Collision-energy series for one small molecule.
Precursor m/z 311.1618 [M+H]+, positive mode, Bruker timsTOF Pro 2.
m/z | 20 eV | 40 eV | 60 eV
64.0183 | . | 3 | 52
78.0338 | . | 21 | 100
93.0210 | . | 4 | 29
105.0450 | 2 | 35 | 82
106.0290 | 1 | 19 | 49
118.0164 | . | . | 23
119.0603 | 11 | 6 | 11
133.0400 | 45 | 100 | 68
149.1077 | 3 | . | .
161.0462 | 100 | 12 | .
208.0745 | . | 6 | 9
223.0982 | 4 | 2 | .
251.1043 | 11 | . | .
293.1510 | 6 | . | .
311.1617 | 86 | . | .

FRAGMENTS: 251.1043 C13H11N6+; 161.0462 C7H5N4O+; 133.0400 C7H5N2O+; 119.0603 C7H7N2+; 105.0450 C6H5N2+
FORMULA: C16H18N6O
SMILES: CCCNc1ccccc1NC(=O)c1cnc2c(c1)nnn2C
NAME: 3-methyl-N-[2-(propylamino)phenyl]-3H-[1,2,3]triazolo[4,5-b]pyridine-6-carboxamide
